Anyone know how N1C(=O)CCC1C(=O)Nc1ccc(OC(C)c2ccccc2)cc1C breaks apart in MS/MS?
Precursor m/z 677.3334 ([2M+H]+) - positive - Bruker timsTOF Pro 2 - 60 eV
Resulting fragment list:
> 30 % at m/z 105.0701; 124.0758.
5–30 % at m/z 84.0446; 228.1385; 235.1079.
≤ 5 % at m/z 77.0386.
